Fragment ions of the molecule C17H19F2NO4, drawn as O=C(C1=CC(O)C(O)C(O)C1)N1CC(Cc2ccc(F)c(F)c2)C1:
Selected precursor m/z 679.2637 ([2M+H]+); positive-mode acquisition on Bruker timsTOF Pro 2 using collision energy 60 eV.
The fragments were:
pic 340.1354 intensité 33
pic 304.1144 intensité 21
pic 184.0937 intensité 16
pic 167.0669 intensité 100
pic 139.0385 intensité 26
pic 121.0275 intensité 15
Ion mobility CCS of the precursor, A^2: 246.2
